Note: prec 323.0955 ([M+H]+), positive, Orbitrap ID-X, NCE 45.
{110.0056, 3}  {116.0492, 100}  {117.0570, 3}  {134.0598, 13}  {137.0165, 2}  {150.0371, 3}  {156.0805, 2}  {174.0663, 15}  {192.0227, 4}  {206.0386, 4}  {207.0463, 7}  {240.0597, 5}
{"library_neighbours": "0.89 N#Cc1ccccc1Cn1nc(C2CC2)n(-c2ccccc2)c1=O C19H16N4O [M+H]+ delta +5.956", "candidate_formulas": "C13H20Cl2F4 (+1.3 ppm), C9H15F5N4OS (-1.4 ppm), C17H14N4OS (-1.9 ppm), C14H20F2O2S2 (+2.9 ppm); 33 CHNOPSFCl formulas within 5 ppm", "formula": "C17H14N4OS", "precursor_ion": "C17H15N4OS+", "fragments": "240.0597 C13H10N3S+; 207.0463 C9H9N3OS+; 116.0492 C8H6N+", "rdbe": "13", "smiles": "N#Cc1ccccc1Cn1nc(-c2cccs2)n(C2CC2)c1=O"}
